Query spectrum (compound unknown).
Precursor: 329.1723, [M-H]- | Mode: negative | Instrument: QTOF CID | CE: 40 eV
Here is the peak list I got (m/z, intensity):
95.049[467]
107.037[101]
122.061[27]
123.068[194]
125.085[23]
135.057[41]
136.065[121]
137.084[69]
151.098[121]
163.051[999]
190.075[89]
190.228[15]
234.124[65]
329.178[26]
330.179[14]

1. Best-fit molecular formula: C16H22N6O2
2. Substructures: amide, methoxy, tertiary amine, pyridine
3. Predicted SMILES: CCc1nc(OC)ccc1NC(=O)C1Cn2c(C)nnc2CN1C
4. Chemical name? N-(2-ethyl-6-methoxypyridin-3-yl)-3,7-dimethyl-5H,6H,7H,8H-[1,2,4]triazolo[4,3-a]pyrazine-6-carboxamide
